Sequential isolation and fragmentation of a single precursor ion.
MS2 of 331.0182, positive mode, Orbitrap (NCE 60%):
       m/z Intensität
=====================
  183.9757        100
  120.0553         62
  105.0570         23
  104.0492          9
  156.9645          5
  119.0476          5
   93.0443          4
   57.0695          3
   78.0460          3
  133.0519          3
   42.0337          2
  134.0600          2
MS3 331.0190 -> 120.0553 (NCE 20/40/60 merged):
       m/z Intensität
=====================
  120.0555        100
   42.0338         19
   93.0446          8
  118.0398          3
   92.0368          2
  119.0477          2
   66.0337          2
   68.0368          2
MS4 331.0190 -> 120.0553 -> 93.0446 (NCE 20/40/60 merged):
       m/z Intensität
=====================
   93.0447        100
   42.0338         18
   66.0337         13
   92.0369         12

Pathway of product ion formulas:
C14H12BrN4O+ -(C8H6BrNO)-> C6H6N3+ -(CHN)-> C5H5N2+
Question: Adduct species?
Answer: [M+H]+
Question: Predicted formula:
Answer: C14H11BrN4O
Question: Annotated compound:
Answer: N-(2-bromo-4-methylphenyl)imidazo[1,2-b]pyridazine-6-carboxamide
Question: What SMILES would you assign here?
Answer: Cc1ccc(NC(=O)c2ccc3nccn3n2)c(Br)c1
